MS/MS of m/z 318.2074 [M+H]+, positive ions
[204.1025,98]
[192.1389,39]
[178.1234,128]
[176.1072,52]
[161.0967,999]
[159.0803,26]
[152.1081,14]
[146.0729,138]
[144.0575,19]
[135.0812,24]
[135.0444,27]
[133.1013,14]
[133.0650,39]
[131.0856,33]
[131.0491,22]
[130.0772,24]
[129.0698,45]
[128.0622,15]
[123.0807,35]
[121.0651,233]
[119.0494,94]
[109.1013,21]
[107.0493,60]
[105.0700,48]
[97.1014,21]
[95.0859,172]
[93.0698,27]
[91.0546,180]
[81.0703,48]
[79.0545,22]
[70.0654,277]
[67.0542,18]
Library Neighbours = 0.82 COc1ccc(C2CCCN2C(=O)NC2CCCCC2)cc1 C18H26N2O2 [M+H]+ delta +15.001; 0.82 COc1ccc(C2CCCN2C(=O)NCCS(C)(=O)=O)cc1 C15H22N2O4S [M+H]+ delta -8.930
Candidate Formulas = C16H28FNO4 (-0.4 ppm), C12H27N7OS (+1.1 ppm), C19H27NO3 (+3.2 ppm), C17H29F2NS (+3.9 ppm), C12H24FN7O2 (+8.1 ppm); 12 CHNOPSFCl formulas within 10 ppm
Formula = C19H27NO3
Precursor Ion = C19H28NO3+
Fragments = 204.1025 C12H14NO2+, 178.1234 C11H16NO+, 161.0967 C11H13O+, 146.0729 C10H10O+, 121.0651 C8H9O+, 95.0859 C7H11+, 91.0546 C7H7+, 70.0654 C4H8N+
Name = 2-(1-hydroxycyclohexyl)-1-[2-(2-methoxyphenyl)pyrrolidin-1-yl]ethan-1-one
Smiles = COc1ccccc1C1CCCN1C(=O)CC1(O)CCCCC1
Instrument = Bruker timsTOF Pro 2
Collision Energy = 40 eV
Ccs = 175.5
